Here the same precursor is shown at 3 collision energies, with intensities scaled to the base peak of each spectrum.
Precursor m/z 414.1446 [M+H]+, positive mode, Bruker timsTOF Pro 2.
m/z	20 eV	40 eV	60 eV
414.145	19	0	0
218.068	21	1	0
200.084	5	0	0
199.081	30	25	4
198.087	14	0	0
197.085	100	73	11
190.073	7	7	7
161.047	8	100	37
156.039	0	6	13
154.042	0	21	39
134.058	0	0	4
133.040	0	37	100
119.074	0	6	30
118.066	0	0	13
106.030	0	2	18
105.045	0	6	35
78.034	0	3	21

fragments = 218.068 C9H8N5O2+; 197.085 C10H14ClN2+; 161.047 C7H5N4O+; 154.042 C8H9ClN+; 119.074 C8H9N+; 118.066 C8H8N+; 106.030 C6H4NO+; 105.045 C6H5N2+
formula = C19H20ClN7O2
smiles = Cn1nnc2cc(C(=O)NCC(=O)N3CCN(c4ccc(Cl)cc4)CC3)cnc21
